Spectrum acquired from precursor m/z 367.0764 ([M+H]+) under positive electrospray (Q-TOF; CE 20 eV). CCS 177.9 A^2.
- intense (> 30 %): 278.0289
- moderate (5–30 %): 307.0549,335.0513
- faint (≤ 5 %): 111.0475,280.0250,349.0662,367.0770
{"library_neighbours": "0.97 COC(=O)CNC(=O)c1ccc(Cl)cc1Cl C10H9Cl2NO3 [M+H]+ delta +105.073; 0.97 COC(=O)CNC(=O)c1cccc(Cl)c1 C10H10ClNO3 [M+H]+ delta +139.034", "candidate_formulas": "C11H14Cl2F2N8 (+1.3 ppm), C16H15FN2O5S (+1.5 ppm), C10H16FN6O4PS (+4.3 ppm), C14H18ClF2N2O3P (-5.6 ppm); 162 CHNOPSFCl formulas within 10 ppm", "formula": "C16H15FN2O5S", "precursor_ion": "C16H16FN2O5S+", "fragments": "335.0513 C15H12FN2O4S+, 307.0549 C14H12FN2O3S+, 278.0289 C13H9FNO3S+", "smiles": "COC(=O)CNC(=O)c1cccc(S(=O)(=O)Nc2ccc(F)cc2)c1"}
